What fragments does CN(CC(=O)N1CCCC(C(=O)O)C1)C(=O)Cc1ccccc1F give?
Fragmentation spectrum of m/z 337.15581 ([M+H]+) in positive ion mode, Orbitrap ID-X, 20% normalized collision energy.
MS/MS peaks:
44.04943 Th, 18 (C2H6N+); 130.08621 Th, 4 (C6H12NO2+); 180.08202 Th, 13 (C10H11FNO+); 208.07700 Th, 100 (C11H11FNO2+)
